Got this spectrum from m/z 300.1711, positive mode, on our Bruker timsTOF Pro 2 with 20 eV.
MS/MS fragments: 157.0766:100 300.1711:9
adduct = [M+H]+
neutral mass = 299.1634
candidate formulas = C9H23ClFN7O (+0.5 ppm), C10H21N9S (-0.8 ppm), C17H21N3O2 (+1.5 ppm); 23 CHNOPSFCl formulas within 10 ppm
formula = C17H21N3O2
precursor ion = C17H22N3O2+
rdbe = 9
smiles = CC1C(C(=O)O)CCCN1Cc1cnn(-c2ccccc2)c1
name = rac-(2R,3R)-2-methyl-1-[(1-phenyl-1H-pyrazol-4-yl)methyl]piperidine-3-carboxylic acid
